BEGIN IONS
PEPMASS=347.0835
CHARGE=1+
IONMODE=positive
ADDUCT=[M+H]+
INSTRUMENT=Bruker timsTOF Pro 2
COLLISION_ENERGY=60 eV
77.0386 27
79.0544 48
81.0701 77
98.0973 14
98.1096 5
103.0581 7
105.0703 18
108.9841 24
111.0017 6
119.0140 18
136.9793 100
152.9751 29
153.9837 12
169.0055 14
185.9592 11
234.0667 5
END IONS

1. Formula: C14H19ClN2O4S
2. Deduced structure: COC(=O)c1ccc(S(=O)(=O)NC2CCC(N)CC2)cc1Cl
